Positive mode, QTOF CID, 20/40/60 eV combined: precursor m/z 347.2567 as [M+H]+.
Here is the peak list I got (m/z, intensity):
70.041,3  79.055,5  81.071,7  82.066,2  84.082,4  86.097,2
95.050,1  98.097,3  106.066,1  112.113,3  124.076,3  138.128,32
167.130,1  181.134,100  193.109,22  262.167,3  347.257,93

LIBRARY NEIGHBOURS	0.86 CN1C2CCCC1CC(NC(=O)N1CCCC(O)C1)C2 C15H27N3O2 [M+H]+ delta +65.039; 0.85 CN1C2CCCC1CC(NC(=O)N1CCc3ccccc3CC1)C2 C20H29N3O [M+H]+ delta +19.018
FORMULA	C18H30N6O
FRAGMENTS	193.109 C9H13N4O+, 181.134 C10H17N2O+, 138.128 C9H16N+, 81.071 C6H9+, 79.055 C6H7+
RDBE	7
GROUPS	tertiary amine; urea; piperidine
SMILES	C1CC(Cn2cncn2)CCN1C(=O)NC1CC(N2CCCCC2)C1
